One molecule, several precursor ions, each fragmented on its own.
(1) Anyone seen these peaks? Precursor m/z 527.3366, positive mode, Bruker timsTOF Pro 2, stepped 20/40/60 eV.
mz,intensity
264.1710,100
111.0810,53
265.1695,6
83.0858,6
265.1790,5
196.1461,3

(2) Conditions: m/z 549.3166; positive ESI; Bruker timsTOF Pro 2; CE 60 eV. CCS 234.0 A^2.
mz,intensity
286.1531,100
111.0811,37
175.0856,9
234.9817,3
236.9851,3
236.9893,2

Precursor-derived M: 263.1647 from 527.3366 as [2M+H]+; 263.1637 from 549.3166 as [2M+Na]+.
- Molecular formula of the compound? C14H21N3O2
- What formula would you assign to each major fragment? from the [2M+Na]+ precursor, 286.1531 C14H21N3NaO2+, 111.0811 C7H11O+
- What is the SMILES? CCCC1(C(=O)N(C)Cc2noc(C3CC3)n2)CC1
